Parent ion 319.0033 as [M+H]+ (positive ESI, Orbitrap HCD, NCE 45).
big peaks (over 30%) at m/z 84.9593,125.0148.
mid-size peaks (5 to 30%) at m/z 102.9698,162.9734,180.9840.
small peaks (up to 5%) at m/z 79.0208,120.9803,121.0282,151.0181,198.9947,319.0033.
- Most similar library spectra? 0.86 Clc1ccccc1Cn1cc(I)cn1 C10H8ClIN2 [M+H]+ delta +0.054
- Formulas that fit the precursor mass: C16H5F3O2S (-0.7 ppm), C10H4F6O5 (-0.8 ppm), C11H6ClF3N4S (+2.0 ppm), C11H9ClFN2O4P (-3.9 ppm), C8H12FO8PS (-4.5 ppm); 47 CHNOPSFCl formulas within 5 ppm
- Which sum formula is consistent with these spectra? C11H6ClF3N4S
- Write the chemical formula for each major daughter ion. 125.0148 C7H6Cl+
- Which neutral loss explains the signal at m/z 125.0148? C4HF3N4S
- Peaks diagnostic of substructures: 125.0148 = chlorobenzyl
- Annotated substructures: benzene ring, trifluoromethyl, aryl chloride
- Elucidated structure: c1cccc(Cc2nn3c(C(F)(F)F)nnc3s2)c1Cl
